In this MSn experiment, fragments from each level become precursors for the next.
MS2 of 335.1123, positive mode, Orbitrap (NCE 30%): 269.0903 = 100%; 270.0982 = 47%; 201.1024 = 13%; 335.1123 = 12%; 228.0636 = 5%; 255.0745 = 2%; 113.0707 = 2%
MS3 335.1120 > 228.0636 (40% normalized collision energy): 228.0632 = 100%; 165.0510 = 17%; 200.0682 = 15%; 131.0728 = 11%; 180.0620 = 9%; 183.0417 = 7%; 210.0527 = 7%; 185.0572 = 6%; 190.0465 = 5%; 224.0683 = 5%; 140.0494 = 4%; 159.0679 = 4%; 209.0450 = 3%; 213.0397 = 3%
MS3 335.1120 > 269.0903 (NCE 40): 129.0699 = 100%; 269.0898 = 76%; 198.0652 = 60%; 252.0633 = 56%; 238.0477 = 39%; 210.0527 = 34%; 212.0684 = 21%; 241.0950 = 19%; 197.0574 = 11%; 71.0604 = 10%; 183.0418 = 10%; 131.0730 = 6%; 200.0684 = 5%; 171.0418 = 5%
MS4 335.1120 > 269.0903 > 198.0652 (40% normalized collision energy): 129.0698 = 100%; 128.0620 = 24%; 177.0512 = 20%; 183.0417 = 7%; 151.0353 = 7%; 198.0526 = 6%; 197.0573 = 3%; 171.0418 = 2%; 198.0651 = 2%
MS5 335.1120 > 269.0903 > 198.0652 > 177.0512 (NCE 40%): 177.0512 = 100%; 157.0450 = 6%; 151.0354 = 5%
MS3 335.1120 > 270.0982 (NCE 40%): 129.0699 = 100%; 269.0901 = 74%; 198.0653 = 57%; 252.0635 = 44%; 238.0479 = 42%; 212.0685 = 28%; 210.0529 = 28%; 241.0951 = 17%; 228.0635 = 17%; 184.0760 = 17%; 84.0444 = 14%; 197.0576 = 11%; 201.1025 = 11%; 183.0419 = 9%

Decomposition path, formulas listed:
C16H14F3N4O+ -(C3H2N2)-> C13H12F3N2O+
C16H14F3N4O+ -(C3HN2)-> C13H13F3N2O+
1. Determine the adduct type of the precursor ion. [M+H]+
2. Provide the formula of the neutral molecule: C16H13F3N4O
3. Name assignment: BQU57
4. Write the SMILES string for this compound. FC(F)(F)c1ccc(C2C(C#N)=C(N)Oc3c2c(C)nn3C)cc1
